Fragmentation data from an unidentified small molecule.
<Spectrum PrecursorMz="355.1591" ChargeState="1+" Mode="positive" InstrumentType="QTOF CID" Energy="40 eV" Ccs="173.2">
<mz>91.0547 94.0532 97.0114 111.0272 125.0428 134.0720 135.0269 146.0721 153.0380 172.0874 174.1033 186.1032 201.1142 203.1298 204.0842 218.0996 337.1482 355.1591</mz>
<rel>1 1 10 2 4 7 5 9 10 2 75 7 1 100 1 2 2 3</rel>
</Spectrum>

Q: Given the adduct [M+H]+, what is the neutral mass? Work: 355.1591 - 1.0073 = 354.1518 Da.
66 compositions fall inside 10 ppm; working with C19H22N4OS (+1.1 ppm; RDBE 11).
Taking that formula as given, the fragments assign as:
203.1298 C11H15N4+, loss of C8H8OS
174.1033 C10H12N3+, loss of C9H11NOS
153.0380 C8H9OS+, loss of C11H14N4
146.0721 C8H8N3+, loss of C11H15NOS
97.0114 C5H5S+, loss of C14H18N4O
Fragment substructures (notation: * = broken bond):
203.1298 *N1CCCC(c2nnc3ccccn23)C1
153.0380 *C(=O)CCCc1cccs1
97.0114 *Cc1cccs1
This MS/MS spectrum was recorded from O=C(CCCc1cccs1)N1CCCC(c2nnc3ccccn23)C1, which has the formula C19H22N4OS.
